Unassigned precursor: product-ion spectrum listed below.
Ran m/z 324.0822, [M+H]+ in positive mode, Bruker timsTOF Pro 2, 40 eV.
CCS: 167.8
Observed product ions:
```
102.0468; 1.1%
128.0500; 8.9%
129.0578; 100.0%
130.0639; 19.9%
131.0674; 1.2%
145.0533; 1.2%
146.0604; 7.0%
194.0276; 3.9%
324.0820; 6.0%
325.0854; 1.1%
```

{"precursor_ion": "C14H15FN3O3S+", "formula": "C14H14FN3O3S", "smiles": "NC(=O)C1CC(F)CN1S(=O)(=O)c1cccc2ncccc12"}
